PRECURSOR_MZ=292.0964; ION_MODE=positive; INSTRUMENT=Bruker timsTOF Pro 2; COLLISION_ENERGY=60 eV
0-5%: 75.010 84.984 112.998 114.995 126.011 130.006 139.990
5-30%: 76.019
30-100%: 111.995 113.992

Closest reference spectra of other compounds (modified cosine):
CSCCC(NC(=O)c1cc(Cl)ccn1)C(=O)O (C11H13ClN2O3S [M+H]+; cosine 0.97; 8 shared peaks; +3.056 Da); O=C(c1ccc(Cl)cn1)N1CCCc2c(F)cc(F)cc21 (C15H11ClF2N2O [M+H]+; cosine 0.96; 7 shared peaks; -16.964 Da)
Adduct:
[M+H]+
Which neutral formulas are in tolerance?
C13H14ClN5O (+1.5 ppm), C11H19ClN3O2P (-4.2 ppm), C15H14FNO4 (-5.4 ppm); 43 CHNOPSFCl formulas within 10 ppm
Anyone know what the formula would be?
C13H14ClN5O
Which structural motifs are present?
amide, pyridine, pyrrolidine, aryl chloride
Structure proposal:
O=C(c1ccc(Cl)cn1)N1CCCC1Cn1ccnn1
